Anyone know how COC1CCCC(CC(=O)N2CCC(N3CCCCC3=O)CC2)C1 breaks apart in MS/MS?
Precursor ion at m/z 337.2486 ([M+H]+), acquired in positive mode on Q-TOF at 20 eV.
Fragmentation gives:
95.0861 3
123.0810 5
155.1074 8
183.1500 38
209.1293 4
305.2232 100
337.2492 69
CCS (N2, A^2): 183.3
